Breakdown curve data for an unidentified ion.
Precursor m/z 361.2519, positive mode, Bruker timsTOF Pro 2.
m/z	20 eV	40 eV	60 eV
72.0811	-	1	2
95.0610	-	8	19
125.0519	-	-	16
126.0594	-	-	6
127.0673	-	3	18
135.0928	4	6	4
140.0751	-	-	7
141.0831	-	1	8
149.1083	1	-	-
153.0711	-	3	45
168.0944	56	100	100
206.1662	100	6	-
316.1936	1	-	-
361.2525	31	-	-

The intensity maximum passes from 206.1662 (C12H20N3+) at low energy to 168.0944 (C8H11FN3+) at high energy.
1. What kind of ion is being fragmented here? [M+H]+
2. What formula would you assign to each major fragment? 206.1662 C12H20N3+, 168.0944 C8H11FN3+, 127.0673 C6H8FN2+, 125.0519 C6H6FN2+, 95.0610 C5H7N2+
3. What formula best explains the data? C19H29FN6
4. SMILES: CCc1ncnc(N(C)CC2CCCN(CC)C2c2cnn(C)c2)c1F
